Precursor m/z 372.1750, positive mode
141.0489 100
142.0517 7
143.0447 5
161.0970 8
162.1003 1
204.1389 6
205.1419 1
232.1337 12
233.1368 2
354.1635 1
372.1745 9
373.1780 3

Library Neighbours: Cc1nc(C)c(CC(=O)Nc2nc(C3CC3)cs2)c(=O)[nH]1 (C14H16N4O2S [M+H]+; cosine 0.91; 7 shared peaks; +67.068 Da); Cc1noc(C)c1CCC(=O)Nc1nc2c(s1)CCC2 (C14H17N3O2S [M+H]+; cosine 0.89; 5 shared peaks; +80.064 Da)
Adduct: [M+H]+
Neutral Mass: 371.1667
Formula: C20H25N3O2S
Fragments: 232.1337 C14H18NO2+; 204.1389 C13H18NO+; 161.0970 C11H13O+; 141.0489 C6H9N2S+
Name: 2-[(4-tert-butylphenyl)formamido]-N-(4-cyclopropyl-1,3-thiazol-2-yl)propanamide
Smiles: CC(NC(=O)c1ccc(C(C)(C)C)cc1)C(=O)Nc1nc(C2CC2)cs1
Instrument: Bruker timsTOF Pro 2
Collision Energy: 20 eV
Ccs: 203.0
